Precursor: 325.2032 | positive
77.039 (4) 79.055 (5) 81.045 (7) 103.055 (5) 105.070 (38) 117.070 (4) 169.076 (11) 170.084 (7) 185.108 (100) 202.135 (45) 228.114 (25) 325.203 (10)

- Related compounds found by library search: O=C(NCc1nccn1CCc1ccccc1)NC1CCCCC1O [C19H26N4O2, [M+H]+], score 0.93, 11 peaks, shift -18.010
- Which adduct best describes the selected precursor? [M+H]+
- Which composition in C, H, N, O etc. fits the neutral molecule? C19H24N4O
- Formula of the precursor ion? C19H25N4O+
- Any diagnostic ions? 77.039 = phenyl
- Key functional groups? urea, benzene ring, imidazole, alkyne
- Identify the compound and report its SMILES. C#CC(NC(=O)NCc1nccn1CCc1ccccc1)C(C)C
- Compound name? 3-(4-methylpent-1-yn-3-yl)-1-{[1-(2-phenylethyl)-1H-imidazol-2-yl]methyl}urea
- MS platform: Bruker timsTOF Pro 2
- CE: 20/40/60 eV combined
- CCS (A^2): 178.6
